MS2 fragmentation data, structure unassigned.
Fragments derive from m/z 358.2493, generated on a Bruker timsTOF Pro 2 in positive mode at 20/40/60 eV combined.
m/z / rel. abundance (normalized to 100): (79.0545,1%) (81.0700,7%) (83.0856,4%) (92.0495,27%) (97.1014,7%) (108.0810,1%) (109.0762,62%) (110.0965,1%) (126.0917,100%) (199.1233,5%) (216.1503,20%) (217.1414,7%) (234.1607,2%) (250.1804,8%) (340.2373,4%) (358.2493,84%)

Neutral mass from [M+H]+: 358.2493 - 1.0073 = 357.2420 Da.
Within 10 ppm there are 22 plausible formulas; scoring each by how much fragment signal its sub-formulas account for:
C21H31N3O2 +1.1 ppm, 96%
C18H32FN3O3 -2.1 ppm, 85%
C14H28FN9O +5.4 ppm, 84%
C18H35N3O2S -8.3 ppm, 85%
C21H31N3O2 is favoured by the fragmentation data (+1.1 ppm; RDBE 8).
MS2 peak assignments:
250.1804 C15H24NO2+, loss of C6H8N2
216.1503 C13H18N3+, loss of C8H14O2
126.0917 C7H12NO+, loss of C14H20N2O
109.0762 C6H9N2+, loss of C15H23NO2
92.0495 C6H6N+, loss of C15H26N2O2
Substructures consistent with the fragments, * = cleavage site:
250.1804 *C(=O)C1CCC(NC(=O)CC2CCCCC2)CC1
109.0762 *NCc1ccccn1
92.0495 *Cc1ccccn1
Best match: 4-(2-cyclohexylacetamido)-N-[(pyridin-2-yl)methyl]cyclohexane-1-carboxamide (C21H31N3O2), SMILES O=C(CC1CCCCC1)NC1CCC(C(=O)NCc2ccccn2)CC1
